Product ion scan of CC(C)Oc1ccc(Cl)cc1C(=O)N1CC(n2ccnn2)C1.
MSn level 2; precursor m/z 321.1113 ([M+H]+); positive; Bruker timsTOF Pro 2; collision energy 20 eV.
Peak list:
```text
279.065 (Intensität 1.00)
154.990 (Intensität 0.70)
125.083 (Intensität 0.43)
210.032 (Intensität 0.39)
321.111 (Intensität 0.22)
197.037 (Intensität 0.17)
112.088 (Intensität 0.11)
97.077 (Intensität 0.11)
167.130 (Intensität 0.07)
179.027 (Intensität 0.03)
68.050 (Intensität 0.02)
180.022 (Intensität 0.02)
```
